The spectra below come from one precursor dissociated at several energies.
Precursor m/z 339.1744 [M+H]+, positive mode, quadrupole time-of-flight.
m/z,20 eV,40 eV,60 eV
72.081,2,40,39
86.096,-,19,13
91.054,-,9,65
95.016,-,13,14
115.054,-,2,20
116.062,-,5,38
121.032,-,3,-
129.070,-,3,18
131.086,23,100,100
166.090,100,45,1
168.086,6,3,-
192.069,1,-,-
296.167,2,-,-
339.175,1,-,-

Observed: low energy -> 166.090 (C6H16NO2S+) base peak; high energy -> 131.086 (C10H11+) base peak.
1. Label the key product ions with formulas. 166.090 C6H16NO2S+, 131.086 C10H11+, 129.070 C10H9+, 116.062 C9H8+, 115.054 C9H7+, 95.016 C2H7O2S+, 91.054 C7H7+, 86.096 C5H12N+
2. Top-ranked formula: C17H26N2O3S
3. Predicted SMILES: CCN(C(=O)NCc1ccc2c(c1)CCC2)C(C)CS(C)(=O)=O
